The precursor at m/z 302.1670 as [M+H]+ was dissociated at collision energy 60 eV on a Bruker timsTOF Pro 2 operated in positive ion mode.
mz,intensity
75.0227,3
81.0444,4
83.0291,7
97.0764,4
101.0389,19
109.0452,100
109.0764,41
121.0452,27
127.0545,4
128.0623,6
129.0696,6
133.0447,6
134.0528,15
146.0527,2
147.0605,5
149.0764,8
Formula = C17H20FN3O
Smiles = Cn1ccnc1CCNC(=O)C1(c2cccc(F)c2)CCC1
Name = 1-(3-fluorophenyl)-N-[2-(1-methyl-1H-imidazol-2-yl)ethyl]cyclobutane-1-carboxamide
